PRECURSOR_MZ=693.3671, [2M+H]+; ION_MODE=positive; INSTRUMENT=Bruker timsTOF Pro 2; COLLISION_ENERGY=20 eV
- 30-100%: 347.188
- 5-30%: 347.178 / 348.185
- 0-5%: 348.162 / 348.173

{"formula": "C21H22N4O", "fragments": "347.188 C21H23N4O+"}
